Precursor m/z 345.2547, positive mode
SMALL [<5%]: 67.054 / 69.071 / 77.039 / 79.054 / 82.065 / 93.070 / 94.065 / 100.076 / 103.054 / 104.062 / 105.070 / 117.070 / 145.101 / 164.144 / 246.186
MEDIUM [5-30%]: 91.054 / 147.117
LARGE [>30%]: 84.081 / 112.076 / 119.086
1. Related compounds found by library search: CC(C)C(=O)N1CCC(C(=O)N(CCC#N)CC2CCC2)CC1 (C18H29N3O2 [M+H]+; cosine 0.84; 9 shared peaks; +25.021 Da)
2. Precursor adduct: [M+H]+
3. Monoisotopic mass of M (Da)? 344.2464
4. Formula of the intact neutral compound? C21H32N2O2
5. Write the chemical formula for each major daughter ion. 147.117 C11H15+, 119.086 C9H11+, 112.076 C6H10NO+, 91.054 C7H7+, 84.081 C5H10N+
6. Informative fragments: 91.054 = benzyl/tropylium; 84.081 = tetrahydropyridinium (piperidine type)
7. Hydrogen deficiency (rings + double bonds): 7
8. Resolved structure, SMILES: Cc1ccc(CCCNC(=O)C2CCCN(C(=O)C(C)C)C2)c(C)c1
9. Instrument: Bruker timsTOF Pro 2
10. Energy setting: 60 eV
11. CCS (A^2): 184.2
